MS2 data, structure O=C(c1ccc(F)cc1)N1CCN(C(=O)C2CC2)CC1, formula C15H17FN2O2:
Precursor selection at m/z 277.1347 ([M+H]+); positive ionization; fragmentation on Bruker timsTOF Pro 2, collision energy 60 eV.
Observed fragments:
    95.030 : 100
    123.025 : 31
    75.023 : 18
    74.015 : 7
    69.033 : 2
CCS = 165.6
